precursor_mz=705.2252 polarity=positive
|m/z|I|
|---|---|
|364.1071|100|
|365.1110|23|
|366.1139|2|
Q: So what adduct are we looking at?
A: [2M+Na]+
Q: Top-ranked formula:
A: C18H16FN3O3
Q: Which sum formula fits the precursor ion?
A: C36H32F2N6NaO6+
Q: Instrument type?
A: Bruker timsTOF Pro 2
Q: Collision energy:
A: stepped 20/40/60 eV
Q: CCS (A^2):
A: 241.7
